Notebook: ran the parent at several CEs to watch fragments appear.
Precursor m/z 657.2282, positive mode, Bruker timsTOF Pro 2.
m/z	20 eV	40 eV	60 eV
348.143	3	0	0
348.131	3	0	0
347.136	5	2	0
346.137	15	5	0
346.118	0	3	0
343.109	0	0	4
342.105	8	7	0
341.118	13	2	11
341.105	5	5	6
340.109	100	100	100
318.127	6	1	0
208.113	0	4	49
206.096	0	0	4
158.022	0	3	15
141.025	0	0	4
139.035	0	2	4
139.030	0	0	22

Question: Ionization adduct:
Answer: [2M+Na]+
Question: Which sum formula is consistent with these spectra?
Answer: C16H19N3O2S
Question: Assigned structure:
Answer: Cc1csc(C2CCCN(C(=O)Cn3ccccc3=O)C2)n1
